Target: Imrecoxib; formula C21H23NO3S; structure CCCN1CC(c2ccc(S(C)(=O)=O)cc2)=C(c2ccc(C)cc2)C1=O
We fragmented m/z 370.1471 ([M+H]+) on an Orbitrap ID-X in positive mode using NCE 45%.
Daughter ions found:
strong (>30%): 157.0523 236.0379 278.0850
medium (5-30%): 93.0698 119.0492 129.0574 173.0475 174.0553 188.1072 206.1093 250.0535 370.1475
